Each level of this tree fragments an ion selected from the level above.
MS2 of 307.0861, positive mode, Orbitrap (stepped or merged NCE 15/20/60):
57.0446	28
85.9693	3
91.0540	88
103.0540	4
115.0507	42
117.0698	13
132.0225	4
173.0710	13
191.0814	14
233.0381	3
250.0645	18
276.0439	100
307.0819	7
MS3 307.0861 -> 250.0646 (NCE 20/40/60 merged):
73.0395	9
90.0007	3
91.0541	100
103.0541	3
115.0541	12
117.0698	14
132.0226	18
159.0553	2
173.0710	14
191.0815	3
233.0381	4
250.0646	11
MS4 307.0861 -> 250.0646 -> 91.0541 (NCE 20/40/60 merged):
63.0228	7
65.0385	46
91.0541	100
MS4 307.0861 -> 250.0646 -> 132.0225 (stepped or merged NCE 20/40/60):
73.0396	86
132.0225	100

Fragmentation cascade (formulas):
C13H15N4O3S+ -(C2H3NO)-> C11H12N3O2S+ -(C4H5N3O2S)-> C7H7+
C13H15N4O3S+ -(C2H3NO)-> C11H12N3O2S+ -(C8H6O)-> C3H6N3OS+
Adduct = [M+H]+
Formula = C13H14N4O3S
Smiles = CNC(=O)NC(=O)CSc1nnc(Cc2ccccc2)o1
